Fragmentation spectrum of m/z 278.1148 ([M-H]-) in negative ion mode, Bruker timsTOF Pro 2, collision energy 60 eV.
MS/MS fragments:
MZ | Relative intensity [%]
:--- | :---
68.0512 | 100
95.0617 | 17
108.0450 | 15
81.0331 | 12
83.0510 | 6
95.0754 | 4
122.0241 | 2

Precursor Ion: C13H16N3O4-
Fragments: 108.0450 C6H6NO-; 95.0754 C6H9N-; 95.0617 C5H7N2-; 83.0510 C5H7O-; 81.0331 C5H5O-; 68.0512 C4H6N-
Formula: C13H17N3O4
Rdbe: 7
Smiles: C1N(C(=O)c2c(C)cnn2C)CC2COCC12C(=O)O
